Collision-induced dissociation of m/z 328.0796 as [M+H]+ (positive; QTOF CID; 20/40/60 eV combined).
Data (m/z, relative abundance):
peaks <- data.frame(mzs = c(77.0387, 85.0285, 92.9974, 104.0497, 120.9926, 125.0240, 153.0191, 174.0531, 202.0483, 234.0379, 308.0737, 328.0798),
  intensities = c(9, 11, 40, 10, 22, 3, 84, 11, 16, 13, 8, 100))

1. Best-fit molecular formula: C15H12F3NO4
2. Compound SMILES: COC(=O)c1coc(C(=O)N(CC(F)(F)F)c2ccccc2)c1
3. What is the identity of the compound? methyl 5-[phenyl(2,2,2-trifluoroethyl)carbamoyl]furan-3-carboxylate
